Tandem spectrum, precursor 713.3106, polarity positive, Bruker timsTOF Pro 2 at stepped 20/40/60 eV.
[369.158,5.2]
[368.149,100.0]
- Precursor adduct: [2M+Na]+
- Anyone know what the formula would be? C17H20FN5O2
- Top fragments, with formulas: 368.149 C17H20FN5NaO2+
